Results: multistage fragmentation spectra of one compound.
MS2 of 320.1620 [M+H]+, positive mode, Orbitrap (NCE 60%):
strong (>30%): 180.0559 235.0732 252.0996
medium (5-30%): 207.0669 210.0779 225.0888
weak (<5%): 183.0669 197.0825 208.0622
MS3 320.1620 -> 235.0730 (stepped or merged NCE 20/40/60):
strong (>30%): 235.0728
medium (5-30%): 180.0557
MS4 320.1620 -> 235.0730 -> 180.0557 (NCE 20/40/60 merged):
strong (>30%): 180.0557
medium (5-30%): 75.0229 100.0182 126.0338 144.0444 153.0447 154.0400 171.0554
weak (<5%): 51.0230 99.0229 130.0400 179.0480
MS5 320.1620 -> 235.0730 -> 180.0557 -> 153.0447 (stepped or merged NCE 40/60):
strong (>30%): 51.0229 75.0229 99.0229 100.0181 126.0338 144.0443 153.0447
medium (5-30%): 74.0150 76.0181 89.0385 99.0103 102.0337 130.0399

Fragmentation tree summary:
C17H18N7+ -(C5H11N)-> C12H7N6+ -(CHN3)-> C11H6N3+ -(CHN)-> C10H5N2+
Q: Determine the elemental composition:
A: C17H17N7
Q: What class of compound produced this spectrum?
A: Pyridines and derivatives / Pyrazolylpyridines
Q: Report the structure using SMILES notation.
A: Nc1ncnc2c1c(-c1cnc3[nH]ccc3c1)nn2C1CCCC1
